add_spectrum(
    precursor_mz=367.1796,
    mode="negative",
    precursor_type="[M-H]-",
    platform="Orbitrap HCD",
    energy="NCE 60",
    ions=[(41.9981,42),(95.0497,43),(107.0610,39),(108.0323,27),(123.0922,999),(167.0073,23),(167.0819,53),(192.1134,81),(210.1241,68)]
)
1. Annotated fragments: 210.1241 C10H16N3O2-, 192.1134 C10H14N3O-, 123.0922 C7H11N2-, 95.0497 C6H7O-, 41.9981 CNO-
2. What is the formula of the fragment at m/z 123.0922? C7H11N2-
3. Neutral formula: C17H28N4O3S
4. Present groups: amide; morpholine; imidazole
5. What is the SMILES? CN=S1(=O)CCC2(CC1)CN(C(=O)c1nc[nH]c1C(C)(C)C)CCO2
